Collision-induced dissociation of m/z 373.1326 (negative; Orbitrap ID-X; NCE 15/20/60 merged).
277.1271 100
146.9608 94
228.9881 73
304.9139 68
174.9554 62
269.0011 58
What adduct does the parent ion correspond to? [M+Cl]-
Monoisotopic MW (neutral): 338.1630
Which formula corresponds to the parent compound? C20H22N2O3
Propose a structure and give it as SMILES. c12ccccc1CC(C(=O)NCc1cc(C)cc(OC)c1)N2C(C)=O
